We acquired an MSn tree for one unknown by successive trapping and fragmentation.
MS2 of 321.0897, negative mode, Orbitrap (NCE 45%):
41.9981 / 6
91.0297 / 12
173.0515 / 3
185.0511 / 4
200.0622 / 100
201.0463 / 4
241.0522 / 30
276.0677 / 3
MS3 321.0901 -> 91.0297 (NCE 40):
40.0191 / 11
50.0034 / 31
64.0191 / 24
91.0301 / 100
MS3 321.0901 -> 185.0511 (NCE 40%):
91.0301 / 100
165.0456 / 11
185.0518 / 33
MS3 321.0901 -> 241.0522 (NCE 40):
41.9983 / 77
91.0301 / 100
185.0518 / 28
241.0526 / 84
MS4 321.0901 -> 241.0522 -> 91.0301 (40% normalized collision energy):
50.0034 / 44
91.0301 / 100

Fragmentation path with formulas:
C16H10FN6O- -(C11H7FN4O)-> C5H3N2-
C16H10FN6O- -(C5H4N4O)-> C11H6FN2-
What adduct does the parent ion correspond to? [M-H]-. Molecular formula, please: C16H11FN6O. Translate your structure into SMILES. O=C(NNc1nc2cc(F)ccc2n2cccc12)c1cnccn1.
